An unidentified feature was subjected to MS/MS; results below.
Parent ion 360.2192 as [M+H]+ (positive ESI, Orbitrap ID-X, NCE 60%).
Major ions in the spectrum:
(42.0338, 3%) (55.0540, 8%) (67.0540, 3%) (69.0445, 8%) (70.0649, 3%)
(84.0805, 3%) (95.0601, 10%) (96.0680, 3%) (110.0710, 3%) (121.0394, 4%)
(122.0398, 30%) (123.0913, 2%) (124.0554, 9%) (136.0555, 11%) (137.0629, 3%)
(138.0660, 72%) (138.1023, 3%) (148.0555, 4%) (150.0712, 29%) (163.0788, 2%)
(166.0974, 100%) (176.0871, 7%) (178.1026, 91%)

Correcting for [M+H]+, the parent compound comes out at 360.2192 - 1.0073 = 359.2119 Da.
Elemental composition C19H26FN5O (-0.6 ppm, RDBE 9), picked from 14 formulas within 5 ppm.
Here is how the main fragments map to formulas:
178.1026 C11H13FN+, loss of C8H14N4O
166.0974 C8H12N3O+, loss of C11H15FN2
150.0712 C9H9FN+, loss of C10H18N4O
138.0660 C6H8N3O+, loss of C13H19FN2
122.0398 C7H5FN+, loss of C12H22N4O
Here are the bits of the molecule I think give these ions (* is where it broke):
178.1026 *C1CCCN(c2ccccc2F)C1
166.0974 *C(=O)Nc1c(C)nn(CC)c1C
138.0660 *C(=O)Nc1c(C)nn(*)c1C
The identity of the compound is CCn1nc(C)c(NC(=O)NC2CCCN(c3ccccc3F)C2)c1C, formula C19H26FN5O.
Stereochemistry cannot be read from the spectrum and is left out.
